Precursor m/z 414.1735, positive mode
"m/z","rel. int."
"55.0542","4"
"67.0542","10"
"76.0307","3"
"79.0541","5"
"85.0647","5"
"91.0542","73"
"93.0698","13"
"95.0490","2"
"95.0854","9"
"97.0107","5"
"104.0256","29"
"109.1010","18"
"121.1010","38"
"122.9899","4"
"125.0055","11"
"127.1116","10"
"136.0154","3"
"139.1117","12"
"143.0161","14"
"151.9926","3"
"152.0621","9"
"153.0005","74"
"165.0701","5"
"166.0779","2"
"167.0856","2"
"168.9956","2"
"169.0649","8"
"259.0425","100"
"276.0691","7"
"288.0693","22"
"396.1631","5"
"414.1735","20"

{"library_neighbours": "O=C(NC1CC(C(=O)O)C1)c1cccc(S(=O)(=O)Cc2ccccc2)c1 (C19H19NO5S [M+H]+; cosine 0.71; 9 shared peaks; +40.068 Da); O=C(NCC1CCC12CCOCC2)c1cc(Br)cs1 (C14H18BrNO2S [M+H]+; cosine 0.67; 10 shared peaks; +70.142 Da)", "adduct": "[M+H]+", "neutral_mass": "413.1661", "formula": "C23H27NO4S", "diagnostic_ions": "91.0542 = benzyl/tropylium", "rdbe": "11", "smiles": "CC1(CNC(=O)c2cccc(S(=O)(=O)Cc3ccccc3)c2)CCOC1C1CC1", "instrument": "Orbitrap ID-X", "collision_energy": "stepped or merged NCE 15/20/60"}
